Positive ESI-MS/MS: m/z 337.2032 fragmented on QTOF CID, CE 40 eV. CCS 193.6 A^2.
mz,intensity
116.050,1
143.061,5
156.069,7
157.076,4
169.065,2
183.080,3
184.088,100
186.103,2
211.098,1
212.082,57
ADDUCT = [M+H]+
FORMULA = C20H24N4O
SMILES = C1CCCC1C1CCN1C(=O)c1cccc(Nc2ccc(C)nn2)c1
